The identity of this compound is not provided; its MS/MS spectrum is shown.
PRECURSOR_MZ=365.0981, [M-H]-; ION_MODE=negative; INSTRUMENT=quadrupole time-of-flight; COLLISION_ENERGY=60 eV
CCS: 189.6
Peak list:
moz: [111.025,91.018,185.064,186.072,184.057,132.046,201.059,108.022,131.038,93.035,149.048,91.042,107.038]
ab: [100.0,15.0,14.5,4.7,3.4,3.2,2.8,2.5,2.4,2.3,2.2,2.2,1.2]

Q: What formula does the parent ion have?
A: C17H18FN2O4S-
Q: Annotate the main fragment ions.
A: 132.046 C8H6NO-; 111.025 C6H4FO-; 91.018 C6H3O-
Q: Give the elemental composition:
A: C17H19FN2O4S
Q: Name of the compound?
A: 2-(3-fluorophenoxy)-N-{4-[(propan-2-yl)sulfamoyl]phenyl}acetamide
Q: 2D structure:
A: CC(C)NS(=O)(=O)c1ccc(NC(=O)COc2cccc(F)c2)cc1
